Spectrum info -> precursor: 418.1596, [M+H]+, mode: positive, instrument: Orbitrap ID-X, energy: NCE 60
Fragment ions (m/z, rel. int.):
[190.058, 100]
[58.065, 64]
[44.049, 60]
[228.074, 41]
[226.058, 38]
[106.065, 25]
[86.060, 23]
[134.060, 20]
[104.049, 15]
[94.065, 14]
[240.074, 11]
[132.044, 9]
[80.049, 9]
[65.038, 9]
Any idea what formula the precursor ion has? C19H19F3N7O+
Fragment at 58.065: C3H8N+
Top-ranked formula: C19H18F3N7O
Q: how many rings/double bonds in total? 13
Report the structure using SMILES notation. O=C(Cn1nnc2ccccc21)N1CC2CN(c3nccc(C(F)(F)F)n3)CC2C1
